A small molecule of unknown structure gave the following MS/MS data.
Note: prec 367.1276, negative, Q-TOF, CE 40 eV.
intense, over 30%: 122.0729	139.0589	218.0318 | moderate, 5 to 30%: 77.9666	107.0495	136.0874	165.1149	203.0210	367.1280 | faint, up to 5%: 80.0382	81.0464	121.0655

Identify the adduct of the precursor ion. [M-H]-
State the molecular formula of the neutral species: C16H24N4O2S2
Output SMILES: CN1CCN(S(=O)(=O)c2ccc(C(C)(C)C)s2)CC1c1ncc[nH]1
